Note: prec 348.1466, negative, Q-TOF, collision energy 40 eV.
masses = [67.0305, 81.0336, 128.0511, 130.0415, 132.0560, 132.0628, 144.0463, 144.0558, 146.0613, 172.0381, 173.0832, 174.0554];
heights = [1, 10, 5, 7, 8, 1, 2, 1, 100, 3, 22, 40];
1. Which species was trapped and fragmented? [M-H]-
2. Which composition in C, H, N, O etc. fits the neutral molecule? C19H19N5O2
3. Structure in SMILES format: O=C(Nc1ccnn1Cc1ccccn1)NC1c2ccccc2CC1O
